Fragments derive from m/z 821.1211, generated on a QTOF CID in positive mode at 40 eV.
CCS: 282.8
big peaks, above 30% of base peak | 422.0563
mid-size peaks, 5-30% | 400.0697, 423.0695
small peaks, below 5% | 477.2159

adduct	[2M+Na]+
formula	C16H18ClN3O5S
precursor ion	C32H36Cl2N6NaO10S2+
